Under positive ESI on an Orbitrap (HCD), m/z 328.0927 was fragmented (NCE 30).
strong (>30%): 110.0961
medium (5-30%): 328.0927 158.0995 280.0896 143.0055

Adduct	[M+H]+
Formula	C16H19ClFNOS
Neutral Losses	CH4S (methanethiol) to 280.0896
Smiles	CSC1CC2CCC(C1)N2C(=O)Cc1c(F)cccc1Cl
